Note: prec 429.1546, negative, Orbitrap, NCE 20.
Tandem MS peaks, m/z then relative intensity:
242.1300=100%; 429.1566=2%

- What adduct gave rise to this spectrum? [M-H]-
- Chemical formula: C22H21F3N4O2
- Label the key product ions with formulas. 242.1300 C14H16N3O-
- Propose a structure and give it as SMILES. Cc1cccc(C2=NC3(CCN(C(=O)Nc4ccccc4C(F)(F)F)CC3)NC2=O)c1
